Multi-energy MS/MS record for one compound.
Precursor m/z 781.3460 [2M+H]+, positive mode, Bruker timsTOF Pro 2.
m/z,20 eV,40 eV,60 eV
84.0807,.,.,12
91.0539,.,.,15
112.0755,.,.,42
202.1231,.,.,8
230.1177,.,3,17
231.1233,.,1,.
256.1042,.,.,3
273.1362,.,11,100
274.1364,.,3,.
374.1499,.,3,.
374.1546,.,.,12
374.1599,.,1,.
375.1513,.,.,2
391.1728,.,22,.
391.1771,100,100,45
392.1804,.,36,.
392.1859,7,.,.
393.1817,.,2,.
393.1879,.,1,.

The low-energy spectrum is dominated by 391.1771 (C22H23N4O3+), the high-energy spectrum by 273.1362 (C14H17N4O2+).
1. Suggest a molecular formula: C22H22N4O3
2. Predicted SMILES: NC(=O)c1ccc(-c2noc(C3CCCN(C(=O)Cc4ccccc4)C3)n2)cc1
